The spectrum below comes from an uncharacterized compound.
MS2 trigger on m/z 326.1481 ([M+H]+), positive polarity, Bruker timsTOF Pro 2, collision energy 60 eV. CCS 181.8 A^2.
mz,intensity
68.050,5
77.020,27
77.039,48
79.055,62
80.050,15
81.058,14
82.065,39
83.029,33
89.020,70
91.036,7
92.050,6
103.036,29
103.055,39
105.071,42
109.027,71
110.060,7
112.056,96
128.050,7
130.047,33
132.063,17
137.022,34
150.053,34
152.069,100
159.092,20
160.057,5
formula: C16H18F3N3O
groups: tertiary amine; benzene ring; pyrrolidine; trifluoromethyl
name: 3-(4-ethylphenyl)-5-[1-methyl-4-(trifluoromethyl)pyrrolidin-3-yl]-1,2,4-oxadiazole
smiles: CCc1ccc(-c2noc(C3CN(C)CC3C(F)(F)F)n2)cc1
